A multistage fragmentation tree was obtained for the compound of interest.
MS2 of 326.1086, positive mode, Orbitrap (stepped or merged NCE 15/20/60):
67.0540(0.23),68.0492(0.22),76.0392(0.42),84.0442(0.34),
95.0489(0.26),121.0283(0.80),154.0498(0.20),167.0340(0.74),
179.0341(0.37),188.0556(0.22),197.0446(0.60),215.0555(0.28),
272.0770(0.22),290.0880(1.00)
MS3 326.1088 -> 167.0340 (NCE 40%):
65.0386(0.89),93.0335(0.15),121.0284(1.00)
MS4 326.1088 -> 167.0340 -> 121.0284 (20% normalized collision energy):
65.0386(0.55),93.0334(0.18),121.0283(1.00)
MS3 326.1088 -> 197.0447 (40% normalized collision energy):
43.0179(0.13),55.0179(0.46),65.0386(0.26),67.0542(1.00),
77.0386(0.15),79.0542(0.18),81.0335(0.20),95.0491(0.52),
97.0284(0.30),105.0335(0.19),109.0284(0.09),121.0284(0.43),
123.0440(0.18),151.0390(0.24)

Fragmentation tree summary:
C11H20NO10+ -(C3H13NO6)-> C8H7O4+ -(CH2O2)-> C7H5O2+
C11H20NO10+ -(C2H11NO5)-> C9H9O5+
{"adduct": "[M+H]+", "formula": "C11H19NO10", "class": "Organic oxygen compounds > Organooxygen compounds > Carbohydrates and carbohydrate conjugates", "np_class": "Carbohydrates; Aminosugars and aminoglycosides", "smiles": "O=C(CO)NC1C(O)CC(O)(C(=O)O)OC1C(O)C(O)CO", "name": "3,5-Dideoxy-5-((Hydroxyacetyl)amino)-D-glycero-D-galacto-2-nonulosonic Acid"}
